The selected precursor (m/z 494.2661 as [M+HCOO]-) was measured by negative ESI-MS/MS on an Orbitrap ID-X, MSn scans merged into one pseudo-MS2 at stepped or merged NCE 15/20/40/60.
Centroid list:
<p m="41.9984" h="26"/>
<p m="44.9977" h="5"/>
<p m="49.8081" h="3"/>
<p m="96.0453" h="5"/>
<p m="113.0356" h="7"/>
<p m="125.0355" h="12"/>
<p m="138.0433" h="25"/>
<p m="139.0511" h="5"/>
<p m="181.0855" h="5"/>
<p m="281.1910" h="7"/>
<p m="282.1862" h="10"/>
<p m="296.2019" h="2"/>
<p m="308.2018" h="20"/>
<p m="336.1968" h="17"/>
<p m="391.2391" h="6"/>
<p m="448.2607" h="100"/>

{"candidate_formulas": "C27H35N3O3 (+0.1 ppm), C19H39N5O5S (+1.6 ppm), C21H36N7O2P (+2.4 ppm); 35 CHNOPSFCl formulas within 5 ppm", "formula": "C27H35N3O3", "neutral_losses": "CH2O2 (formic acid from the adduct) to 448.2607", "smiles": "Cc1ccc(C23CC4CC(CC(C(=O)N5CCC6(CC5)NC(=O)N(C)C6=O)(C4)C2)C3)cc1C"}
